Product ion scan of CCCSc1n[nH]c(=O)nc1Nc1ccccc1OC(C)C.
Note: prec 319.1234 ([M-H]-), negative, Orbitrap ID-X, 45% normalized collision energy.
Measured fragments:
41.998 : 100
118.030 : 15
132.033 : 18
133.041 : 15
134.025 : 17
142.041 : 12
162.002 : 27
163.010 : 18
201.042 : 44
205.057 : 44
216.011 : 21
217.019 : 21
